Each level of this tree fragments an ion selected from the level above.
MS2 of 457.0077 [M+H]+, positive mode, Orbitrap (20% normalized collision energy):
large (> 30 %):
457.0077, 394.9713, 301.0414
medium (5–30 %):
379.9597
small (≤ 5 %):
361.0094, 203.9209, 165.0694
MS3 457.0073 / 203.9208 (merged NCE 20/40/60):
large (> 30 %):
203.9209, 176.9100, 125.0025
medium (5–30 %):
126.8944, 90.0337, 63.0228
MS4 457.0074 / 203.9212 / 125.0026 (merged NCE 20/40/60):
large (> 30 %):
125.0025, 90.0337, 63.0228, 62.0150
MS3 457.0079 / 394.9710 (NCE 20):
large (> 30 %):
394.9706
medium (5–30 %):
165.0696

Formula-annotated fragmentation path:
C17H16BrClFN4O3+, minus C11H12FN3O3 gives C6H4BrClN+, minus Br gives C6H4ClN+
C17H16BrClFN4O3+, minus C2H6O2 gives C15H10BrClFN4O+
formula	C17H15BrClFN4O3
smiles	Cn1cnc2c(F)c(Nc3ccc(Br)cc3Cl)c(C(=O)NOCCO)cc21
name	Selumetinib
